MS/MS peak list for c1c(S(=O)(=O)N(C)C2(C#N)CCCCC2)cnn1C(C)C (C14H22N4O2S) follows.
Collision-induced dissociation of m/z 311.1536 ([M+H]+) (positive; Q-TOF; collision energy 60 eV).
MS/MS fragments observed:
160.019 <3>
130.992 <78> [C3H3N2O2S+]
114.997 <3> [C3H3N2OS+]
112.113 <100> [C7H14N+]
110.097 <12> [C7H12N+]
96.082 <6> [C6H10N+]
83.025 <10>
82.066 <7> [C5H8N+]
81.071 <11> [C6H9+]
79.055 <4> [C6H7+]
70.066 <4>
CCS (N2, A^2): 172.8
